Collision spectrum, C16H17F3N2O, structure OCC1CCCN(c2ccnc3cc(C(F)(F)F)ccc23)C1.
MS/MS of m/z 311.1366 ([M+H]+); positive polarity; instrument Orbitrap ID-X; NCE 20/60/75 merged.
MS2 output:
"m/z","I","annotation"
"311.1364","100.0","C16H18F3N2O+"
"225.0633","23.9","C11H8F3N2+"
"213.0633","19.0","C10H8F3N2+"
"198.0524","9.8","C10H7F3N+"
"224.0558","4.3","C11H7F3N2+"
"156.0679","4.2","C10H8N2+"
"239.0790","3.7","C12H10F3N2+"
"212.0557","3.6","C10H7F3N2+"
